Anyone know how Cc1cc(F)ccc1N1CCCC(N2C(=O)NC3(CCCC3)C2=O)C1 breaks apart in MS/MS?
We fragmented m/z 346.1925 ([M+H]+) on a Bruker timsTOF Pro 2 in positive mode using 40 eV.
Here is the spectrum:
|| Ion m/z || Relative % ||
|| 136.0562 || 4 ||
|| 138.0717 || 3 ||
|| 164.0874 || 7 ||
|| 177.0952 || 7 ||
|| 190.1031 || 3 ||
|| 192.1191 || 100 ||
|| 344.1774 || 2 ||
|| 346.1931 || 15 ||
CCS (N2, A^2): 181.5
